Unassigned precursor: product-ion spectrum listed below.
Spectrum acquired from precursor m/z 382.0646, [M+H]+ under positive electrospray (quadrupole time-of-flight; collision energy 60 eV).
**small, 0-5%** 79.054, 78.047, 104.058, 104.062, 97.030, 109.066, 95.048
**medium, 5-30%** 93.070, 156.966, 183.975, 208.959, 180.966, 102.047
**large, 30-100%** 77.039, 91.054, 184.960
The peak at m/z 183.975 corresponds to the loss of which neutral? C10H14O4. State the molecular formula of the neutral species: C17H20BrNO4. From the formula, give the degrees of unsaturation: 8. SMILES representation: O=C(O)CC(NC(=O)C1CC12CCOCC2)c1ccc(Br)cc1.
